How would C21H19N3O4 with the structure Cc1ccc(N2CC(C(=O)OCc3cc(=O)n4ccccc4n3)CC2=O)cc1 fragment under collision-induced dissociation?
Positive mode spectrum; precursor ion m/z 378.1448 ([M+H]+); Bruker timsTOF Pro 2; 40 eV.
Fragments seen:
30-100%: [159.0558,174.0920,177.0663]
5-30%: [120.0810,131.0609,202.0867]
